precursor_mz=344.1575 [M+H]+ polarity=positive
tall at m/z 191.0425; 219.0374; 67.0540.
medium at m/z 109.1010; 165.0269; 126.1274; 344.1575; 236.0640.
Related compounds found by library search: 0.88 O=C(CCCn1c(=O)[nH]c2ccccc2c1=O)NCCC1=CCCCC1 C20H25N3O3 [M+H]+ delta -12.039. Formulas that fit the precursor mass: C16H20F3N3O2 (-1.6 ppm), C19H22FN3S (-4.7 ppm), C16H26ClN3OS (+5.0 ppm); 27 CHNOPSFCl formulas within 5 ppm. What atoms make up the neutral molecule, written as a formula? C16H20F3N3O2. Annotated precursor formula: C16H21F3N3O2+. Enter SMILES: n1(C(C)C(=O)NCCC2=CCCCC2)nc(C(F)(F)F)ccc1=O. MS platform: Orbitrap ID-X. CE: NCE 20/30/60 merged.
